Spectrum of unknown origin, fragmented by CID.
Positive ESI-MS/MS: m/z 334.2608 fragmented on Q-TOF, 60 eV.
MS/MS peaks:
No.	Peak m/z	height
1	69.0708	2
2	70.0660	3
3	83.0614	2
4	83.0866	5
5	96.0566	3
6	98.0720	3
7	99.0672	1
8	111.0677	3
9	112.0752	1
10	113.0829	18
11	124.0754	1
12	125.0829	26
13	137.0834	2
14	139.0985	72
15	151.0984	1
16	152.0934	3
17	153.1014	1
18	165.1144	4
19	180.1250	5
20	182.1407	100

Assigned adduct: [M+H]+. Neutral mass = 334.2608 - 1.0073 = 333.2535 Da.
Note: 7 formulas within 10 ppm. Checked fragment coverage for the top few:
C15H32FN5O2 -1.4 ppm, 98%
C18H31N5O +2.0 ppm, 100%
C16H36N3O2P -3.0 ppm, 99%
Candidate C18H31N5O preferred (+2.0 ppm, RDBE 6); candidates such as C16H36N3O2P achieve the same coverage only with more heteroatom kinds.
Observed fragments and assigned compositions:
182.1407 C8H16N5+, loss of C10H16O
180.1250 C8H14N5+, loss of C10H18O
165.1144 C8H13N4+, loss of C10H19NO
139.0985 C6H11N4+, loss of C12H21NO
125.0829 C5H9N4+, loss of C13H23NO
113.0829 C4H9N4+, loss of C14H23NO
98.0720 C4H8N3+, loss of C14H24N2O
96.0566 C4H6N3+, loss of C14H26N2O
83.0866 C6H11+, loss of C12H21N5O
Putative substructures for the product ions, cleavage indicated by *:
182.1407 *N1CCN(c2nnc(C)n2C)CC1
180.1250 *N1CCN(c2nnc(C)n2C)CC1
165.1144 *CCN(CC*)c1nnc(C)n1C
113.0829 *N(*)c1nnc(C)n1C
Hence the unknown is Cc1nnc(N2CCN(C(=O)C3CC(C)CC(C)(C)C3)CC2)n1C, corresponding to C18H31N5O.
